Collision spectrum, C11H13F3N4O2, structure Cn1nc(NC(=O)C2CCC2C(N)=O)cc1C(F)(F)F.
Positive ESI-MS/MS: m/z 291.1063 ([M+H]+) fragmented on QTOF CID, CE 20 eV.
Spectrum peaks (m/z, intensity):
strong (>30%): 274.0804 [C11H11F3N3O2+] 273.0965 [C11H12F3N4O+] 246.0855 [C10H11F3N3O+] 166.0593 [C5H7F3N3+] 98.0606 [C5H8NO+]
medium (5-30%): 291.1074 [C11H14F3N4O2+] 245.1020 [C10H12F3N4+] 192.0384 [C6H5F3N3O+] 126.0554 [C6H8NO2+]
weak (<5%): 228.0752 [C10H9F3N3+]
